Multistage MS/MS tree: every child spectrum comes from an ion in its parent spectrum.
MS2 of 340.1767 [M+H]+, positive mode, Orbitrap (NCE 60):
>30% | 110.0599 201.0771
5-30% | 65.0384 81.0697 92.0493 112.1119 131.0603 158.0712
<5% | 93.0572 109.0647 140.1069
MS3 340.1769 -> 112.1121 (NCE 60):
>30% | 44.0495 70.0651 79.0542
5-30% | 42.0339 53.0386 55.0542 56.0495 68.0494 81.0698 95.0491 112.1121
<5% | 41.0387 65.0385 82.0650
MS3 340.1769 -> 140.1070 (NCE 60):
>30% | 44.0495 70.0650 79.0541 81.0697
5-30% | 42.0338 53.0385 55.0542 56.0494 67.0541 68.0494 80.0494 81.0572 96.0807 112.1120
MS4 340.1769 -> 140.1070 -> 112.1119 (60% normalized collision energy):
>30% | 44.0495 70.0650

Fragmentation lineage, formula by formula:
C18H22N5O2+ -(C11H8N4O2)-> C7H14N+
C18H22N5O2+ -(C10H8N4O)-> C8H14NO+ -(CO)-> C7H14N+
State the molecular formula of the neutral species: C18H21N5O2. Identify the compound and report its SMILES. CN1C(=O)N(c2ccnn2Cc2ccccn2)C(=O)C12CCCCC2.
